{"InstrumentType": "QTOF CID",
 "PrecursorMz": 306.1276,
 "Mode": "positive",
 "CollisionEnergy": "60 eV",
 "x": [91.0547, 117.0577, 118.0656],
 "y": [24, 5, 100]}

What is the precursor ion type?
[M+H]+
Which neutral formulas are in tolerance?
C15H19N3O2S (+1.7 ppm), C12H18ClF2N5 (-5.1 ppm), C11H19N3O7 (-6.5 ppm), C8H16FN9OS (+6.8 ppm), C8H19F3N5O2P (-8.3 ppm); 39 CHNOPSFCl formulas within 10 ppm
What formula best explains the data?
C15H19N3O2S
Fragment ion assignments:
118.0656 C8H8N+, 117.0577 C8H7N+, 91.0547 C7H7+
Which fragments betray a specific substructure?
91.0547 = benzyl/tropylium
Key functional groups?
aniline nitrogen; sulfonamide; benzene ring; pyrazole
Structure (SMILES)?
CC(C)C1CN(S(=O)(=O)c2ccn(C)n2)c2ccccc21
